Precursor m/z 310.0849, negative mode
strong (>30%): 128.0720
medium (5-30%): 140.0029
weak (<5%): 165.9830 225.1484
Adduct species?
[M-H]-
So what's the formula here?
C15H18ClNO4
Assigned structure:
COc1ccc(Cl)cc1CC(=O)N1CCC(C)(C(=O)O)C1
Which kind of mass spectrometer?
Bruker timsTOF Pro 2
CE:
40 eV
Collision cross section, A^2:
183.7
